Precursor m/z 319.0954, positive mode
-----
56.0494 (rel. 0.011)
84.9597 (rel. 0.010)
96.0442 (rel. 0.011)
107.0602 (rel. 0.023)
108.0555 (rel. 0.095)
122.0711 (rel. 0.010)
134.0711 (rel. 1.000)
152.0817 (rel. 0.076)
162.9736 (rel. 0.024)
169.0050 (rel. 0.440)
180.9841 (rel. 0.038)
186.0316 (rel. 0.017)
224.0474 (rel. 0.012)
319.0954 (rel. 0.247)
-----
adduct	[M+H]+
neutral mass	318.0884
formula	C15H15ClN4O2
precursor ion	C15H16ClN4O2+
rdbe	10
smiles	COc1ccc(Cl)cc1C(=O)NC1CN(c2cnccn2)C1
instrument	Orbitrap ID-X
collision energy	30% (normalized)
